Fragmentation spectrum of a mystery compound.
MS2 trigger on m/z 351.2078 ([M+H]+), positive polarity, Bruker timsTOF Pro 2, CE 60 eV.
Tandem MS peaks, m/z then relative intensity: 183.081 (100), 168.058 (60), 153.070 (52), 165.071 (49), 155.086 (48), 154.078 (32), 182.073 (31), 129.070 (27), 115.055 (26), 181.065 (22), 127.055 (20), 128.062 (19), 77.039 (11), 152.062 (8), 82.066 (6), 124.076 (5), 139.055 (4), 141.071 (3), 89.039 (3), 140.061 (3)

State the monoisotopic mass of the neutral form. 350.1994
State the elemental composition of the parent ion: C22H27N2O2+
Key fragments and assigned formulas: 183.081 C13H11O+, 182.073 C13H10O+, 168.058 C12H8O+, 165.071 C13H9+, 155.086 C12H11+, 154.078 C12H10+, 153.070 C12H9+, 129.070 C10H9+
Which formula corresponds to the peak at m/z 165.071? C13H9+
Neutral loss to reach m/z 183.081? C9H16N2O
Based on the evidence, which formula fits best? C22H26N2O2
What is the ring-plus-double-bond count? 11
Which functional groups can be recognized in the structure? lactam, tertiary amine, benzene ring, piperidine
Top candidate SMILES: O=C1CCCN1C1CCN(Cc2cccc(Oc3ccccc3)c2)CC1
